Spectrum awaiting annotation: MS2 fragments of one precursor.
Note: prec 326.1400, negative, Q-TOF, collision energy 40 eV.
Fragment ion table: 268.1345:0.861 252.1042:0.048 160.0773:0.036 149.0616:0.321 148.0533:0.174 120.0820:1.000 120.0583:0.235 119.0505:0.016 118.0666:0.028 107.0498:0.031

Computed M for [M-H]-: 326.1400 + 1.0073 = 327.1473
There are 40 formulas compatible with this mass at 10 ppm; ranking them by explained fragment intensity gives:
C19H21NO4 +0.7 ppm, 100%
C12H21N7O2S -1.4 ppm, 100%
C14H22ClN5O2 +3.3 ppm, 100%
While C19H21NO4 and C12H21N7O2S explain an equal share of the peaks, the assignment goes to C19H21NO4 (+0.7 ppm, RDBE 10).
Candidate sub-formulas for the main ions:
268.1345 C17H18NO2-, loss of C2H2O2
149.0616 C9H9O2-, loss of C10H11NO2
148.0533 C9H8O2-, loss of C10H12NO2
120.0820 C8H10N-, loss of C11H10O4
120.0583 C8H8O-, loss of C11H12NO3
Fragment-to-structure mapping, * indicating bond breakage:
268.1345 *Oc1c(C)cc(C(=O)N(C)c2ccc(C)cc2)cc1C
149.0616 *Oc1c(C)cc(C(*)=O)cc1C
148.0533 *Oc1c(C)cc(C(*)=O)cc1C
120.0820 *N(C)c1ccc(C)cc1
Formula C19H21NO4 - structure Cc1ccc(N(C)C(=O)c2cc(C)c(OCC(=O)O)c(C)c2)cc1.
